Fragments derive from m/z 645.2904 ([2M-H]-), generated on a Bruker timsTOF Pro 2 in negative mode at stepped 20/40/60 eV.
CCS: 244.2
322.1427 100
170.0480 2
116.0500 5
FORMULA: C16H17N7O
SMILES: O=C(c1ccnn1-c1ccccc1)N1CCCC(c2nnn[nH]2)C1
